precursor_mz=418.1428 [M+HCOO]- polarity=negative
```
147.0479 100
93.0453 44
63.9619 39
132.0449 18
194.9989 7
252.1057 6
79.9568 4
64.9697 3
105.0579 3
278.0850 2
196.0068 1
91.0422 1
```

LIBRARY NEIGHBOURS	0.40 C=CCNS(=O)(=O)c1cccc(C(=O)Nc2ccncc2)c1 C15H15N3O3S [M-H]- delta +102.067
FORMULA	C19H23N3O3S
FRAGMENTS	194.9989 C8H5NO3S-; 147.0479 C6H11O2S-; 132.0449 C8H6NO-; 93.0453 C5H5N2-; 63.9619 O2S-
SMILES	O=S(=O)(Cc1cccc(NC(=O)Nc2cccnc2)c1)C1CCCCC1
INSTRUMENT	Orbitrap ID-X
COLLISION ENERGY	NCE 60%
